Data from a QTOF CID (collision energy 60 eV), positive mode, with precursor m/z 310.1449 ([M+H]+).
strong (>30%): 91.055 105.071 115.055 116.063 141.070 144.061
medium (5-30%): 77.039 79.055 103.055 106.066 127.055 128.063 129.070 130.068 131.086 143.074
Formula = C19H19NO3
Precursor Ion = C19H20NO3+
Diagnostic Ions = 91.055 = benzyl/tropylium, 77.039 = phenyl
Smiles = Cc1ccccc1C1CC1C(=O)Nc1cccc(CC(=O)O)c1
